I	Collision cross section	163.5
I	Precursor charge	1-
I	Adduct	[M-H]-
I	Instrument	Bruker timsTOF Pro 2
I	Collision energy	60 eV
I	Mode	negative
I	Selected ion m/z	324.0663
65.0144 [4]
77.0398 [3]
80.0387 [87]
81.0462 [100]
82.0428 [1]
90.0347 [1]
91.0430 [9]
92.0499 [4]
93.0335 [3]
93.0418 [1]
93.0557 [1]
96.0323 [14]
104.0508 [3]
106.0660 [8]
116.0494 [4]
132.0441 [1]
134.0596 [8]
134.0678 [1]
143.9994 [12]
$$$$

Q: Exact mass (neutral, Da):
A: 325.0732
Q: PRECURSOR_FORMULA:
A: C13H14N3O5S-
Q: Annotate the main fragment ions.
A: 91.0430 C6H5N-, 81.0462 C4H5N2-, 80.0387 C4H4N2-
Q: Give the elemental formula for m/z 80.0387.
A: C4H4N2-
Q: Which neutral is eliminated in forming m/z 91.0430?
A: C7H9N2O5S
Q: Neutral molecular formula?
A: C13H15N3O5S
Q: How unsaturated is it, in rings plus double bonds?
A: 8
Q: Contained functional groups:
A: carboxylic acid, alcohol, aniline nitrogen, sulfonamide, benzene ring, pyrazole
Q: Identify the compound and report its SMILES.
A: Cc1[nH]ncc1S(=O)(=O)N(CCO)c1ccccc1C(=O)O
